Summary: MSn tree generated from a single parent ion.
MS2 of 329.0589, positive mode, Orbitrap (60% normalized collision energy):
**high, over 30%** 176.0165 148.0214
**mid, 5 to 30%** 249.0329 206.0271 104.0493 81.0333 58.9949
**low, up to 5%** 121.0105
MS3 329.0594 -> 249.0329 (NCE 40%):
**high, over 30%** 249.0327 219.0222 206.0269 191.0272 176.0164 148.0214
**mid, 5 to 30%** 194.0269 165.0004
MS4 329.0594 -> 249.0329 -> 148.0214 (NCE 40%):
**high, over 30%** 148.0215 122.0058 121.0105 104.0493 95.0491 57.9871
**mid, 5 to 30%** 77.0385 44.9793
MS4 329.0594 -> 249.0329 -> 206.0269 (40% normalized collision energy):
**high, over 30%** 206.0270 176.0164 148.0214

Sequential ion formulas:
C16H13N2O4S+ -(C5H4O)-> C11H9N2O3S+ -(C3H3NO3)-> C8H6NS+
C16H13N2O4S+ -(C5H4O)-> C11H9N2O3S+ -(CHNO)-> C10H8NO2S+
{"adduct": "[M+H]+", "formula": "C16H12N2O4S", "smiles": "O=C(NCc1ccoc1)c1cnc(-c2ccc3c(c2)OCO3)s1"}
